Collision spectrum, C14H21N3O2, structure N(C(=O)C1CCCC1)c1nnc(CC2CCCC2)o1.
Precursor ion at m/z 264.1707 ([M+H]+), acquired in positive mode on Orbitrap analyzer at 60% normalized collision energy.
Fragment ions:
41.0387(11)
43.0291(7)
55.0542(14)
67.0542(56)
69.0698(100)
81.0699(5)
151.0867(15)
168.1133(11)
